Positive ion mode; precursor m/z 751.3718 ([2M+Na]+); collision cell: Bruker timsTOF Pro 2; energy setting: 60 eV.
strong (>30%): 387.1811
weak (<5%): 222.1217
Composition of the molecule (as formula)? C18H25FN4O3. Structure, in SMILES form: Cc1ccc(CNC(=O)N2CCN(C(=O)N3CCOCC3)CC2)cc1F.
